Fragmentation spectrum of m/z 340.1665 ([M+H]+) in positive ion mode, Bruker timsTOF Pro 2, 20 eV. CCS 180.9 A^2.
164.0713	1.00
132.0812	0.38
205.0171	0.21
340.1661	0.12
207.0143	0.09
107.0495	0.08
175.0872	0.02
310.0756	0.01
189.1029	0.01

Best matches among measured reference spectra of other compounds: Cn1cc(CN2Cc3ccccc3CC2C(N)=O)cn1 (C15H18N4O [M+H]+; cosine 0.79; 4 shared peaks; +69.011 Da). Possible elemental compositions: C19H21N3O3 (+2.7 ppm), C10H26N7O2PS (-4.1 ppm), C11H25N5O5S (+4.7 ppm), C19H24ClF2N (+7.9 ppm), C24H21NO (-9.1 ppm); 45 CHNOPSFCl formulas within 10 ppm. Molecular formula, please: C19H21N3O3. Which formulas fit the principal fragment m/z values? 164.0713 C9H10NO2+, 132.0812 C9H10N+, 107.0495 C7H7O+. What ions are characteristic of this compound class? 107.0495 = hydroxybenzyl. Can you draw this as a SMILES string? NC(=O)COc1ccc(CNC(=O)CN2CCc3ccccc32)cc1.
